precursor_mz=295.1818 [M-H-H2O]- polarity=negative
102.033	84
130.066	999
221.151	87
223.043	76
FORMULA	C19H26N2O2
FRAGMENTS	130.066 C9H8N-; 102.033 C7H4N-
GROUPS	alcohol, urea, benzene ring
SMILES	O=C(NCCC1=CCCCCC1)NC1c2ccccc2CC1O
NAME	1-[2-(cyclohept-1-en-1-yl)ethyl]-3-[(1R,2S)-2-hydroxy-2,3-dihydro-1H-inden-1-yl]urea
INSTRUMENT	Bruker timsTOF Pro 2
COLLISION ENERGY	40 eV
CCS	179.9
